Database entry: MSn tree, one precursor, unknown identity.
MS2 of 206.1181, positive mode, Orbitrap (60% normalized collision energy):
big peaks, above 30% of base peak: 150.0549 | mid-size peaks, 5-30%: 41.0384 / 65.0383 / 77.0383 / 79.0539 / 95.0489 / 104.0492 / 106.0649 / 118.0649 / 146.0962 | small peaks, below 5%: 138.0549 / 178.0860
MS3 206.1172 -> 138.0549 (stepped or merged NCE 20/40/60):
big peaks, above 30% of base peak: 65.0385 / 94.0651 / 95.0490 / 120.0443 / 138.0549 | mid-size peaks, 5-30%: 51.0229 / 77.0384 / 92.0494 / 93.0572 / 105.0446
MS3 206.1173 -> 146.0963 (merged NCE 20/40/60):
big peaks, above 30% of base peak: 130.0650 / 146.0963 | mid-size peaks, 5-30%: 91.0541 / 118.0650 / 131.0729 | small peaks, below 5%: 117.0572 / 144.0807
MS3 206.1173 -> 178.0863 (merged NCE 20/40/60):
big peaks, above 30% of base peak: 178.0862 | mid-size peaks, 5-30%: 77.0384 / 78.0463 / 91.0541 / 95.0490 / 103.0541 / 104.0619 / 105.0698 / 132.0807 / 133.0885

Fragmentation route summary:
C12H16NO2+ -(C5H8)-> C7H8NO2+
C12H16NO2+ -(C2H4O2)-> C10H12N+
C12H16NO2+ -(C2H4)-> C10H12NO2+
1. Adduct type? [M+H]+
2. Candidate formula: C12H15NO2
3. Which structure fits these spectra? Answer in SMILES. O=C(O)c1ccc(N2CCCCC2)cc1
